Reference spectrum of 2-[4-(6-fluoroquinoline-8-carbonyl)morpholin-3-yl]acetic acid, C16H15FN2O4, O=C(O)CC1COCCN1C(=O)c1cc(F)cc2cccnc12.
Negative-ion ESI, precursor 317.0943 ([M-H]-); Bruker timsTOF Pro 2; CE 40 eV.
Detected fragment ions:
strong (>30%): 146.0410
medium (5-30%): 126.0344 160.0568
Ion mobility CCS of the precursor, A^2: 172.4
